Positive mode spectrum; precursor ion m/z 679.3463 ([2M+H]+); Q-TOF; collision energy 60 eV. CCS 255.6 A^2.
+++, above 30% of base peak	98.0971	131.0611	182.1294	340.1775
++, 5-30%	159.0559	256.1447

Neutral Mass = 339.1695
Precursor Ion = C36H43N10O4+
Formula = C18H21N5O2
Rdbe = 11
Smiles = n1c(C2CCCCCN2C(=O)Cc2c[nH]c3ncccc23)noc1C
